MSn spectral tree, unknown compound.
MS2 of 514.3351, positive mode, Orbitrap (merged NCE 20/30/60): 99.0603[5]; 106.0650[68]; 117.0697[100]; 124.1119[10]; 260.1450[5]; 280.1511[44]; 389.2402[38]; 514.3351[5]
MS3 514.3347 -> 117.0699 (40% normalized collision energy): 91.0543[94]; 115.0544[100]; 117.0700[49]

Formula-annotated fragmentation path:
C29H42F2N5O+ -(C20H33F2N5O)-> C9H9+
{"adduct": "[M+H]+", "formula": "C29H41F2N5O", "smiles": "Cc1nnc(C(C)C)n1C1CC2CCC(C1)N2CCC(NC(=O)C1CCC(F)(F)CC1)c1ccccc1", "name": "Maraviroc"}
